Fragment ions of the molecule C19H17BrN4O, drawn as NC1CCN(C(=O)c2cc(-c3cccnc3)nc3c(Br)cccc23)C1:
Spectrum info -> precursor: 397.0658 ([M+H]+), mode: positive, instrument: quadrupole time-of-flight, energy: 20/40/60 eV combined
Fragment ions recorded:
strong (>30%): 204.069 282.987 310.983 397.067
medium (5-30%): 203.062
weak (<5%): 205.961
CCS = 193.0
